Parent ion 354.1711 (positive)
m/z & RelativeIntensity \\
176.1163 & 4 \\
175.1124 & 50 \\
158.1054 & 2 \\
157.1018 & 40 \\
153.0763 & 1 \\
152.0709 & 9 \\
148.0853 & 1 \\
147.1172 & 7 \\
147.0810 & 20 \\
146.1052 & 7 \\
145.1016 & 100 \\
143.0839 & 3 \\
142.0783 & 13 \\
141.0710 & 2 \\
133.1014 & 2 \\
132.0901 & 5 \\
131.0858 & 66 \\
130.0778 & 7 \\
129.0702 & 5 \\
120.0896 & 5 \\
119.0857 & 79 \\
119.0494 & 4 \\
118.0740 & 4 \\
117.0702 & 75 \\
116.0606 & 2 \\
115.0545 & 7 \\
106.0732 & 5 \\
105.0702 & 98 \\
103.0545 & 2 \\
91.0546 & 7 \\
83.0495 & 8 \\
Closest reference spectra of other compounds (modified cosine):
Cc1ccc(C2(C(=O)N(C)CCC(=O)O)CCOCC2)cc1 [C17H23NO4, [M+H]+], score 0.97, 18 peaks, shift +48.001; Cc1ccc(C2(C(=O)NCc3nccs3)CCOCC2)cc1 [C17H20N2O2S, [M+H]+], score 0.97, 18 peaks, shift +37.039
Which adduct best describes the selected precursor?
[M+H]+
Neutral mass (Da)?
353.1627
Which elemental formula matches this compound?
C21H23NO4
From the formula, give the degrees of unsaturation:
11
Tentative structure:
Cc1ccc(C2(C(=O)Nc3cccc4c3OCCO4)CCOCC2)cc1
What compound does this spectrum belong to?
N-(2,3-dihydro-1,4-benzodioxin-5-yl)-4-(4-methylphenyl)oxane-4-carboxamide
Instrument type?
Bruker timsTOF Pro 2
Collision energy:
40 eV
Collision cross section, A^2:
181.1
